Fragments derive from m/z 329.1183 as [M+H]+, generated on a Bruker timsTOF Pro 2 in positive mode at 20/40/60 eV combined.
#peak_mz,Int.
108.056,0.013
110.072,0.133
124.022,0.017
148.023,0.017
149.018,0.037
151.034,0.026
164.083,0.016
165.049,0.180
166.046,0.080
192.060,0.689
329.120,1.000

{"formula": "C15H16N6OS", "smiles": "Cc1csc2c(NC3CCN(c4cnn(C)c4)C3=O)ncnc12"}
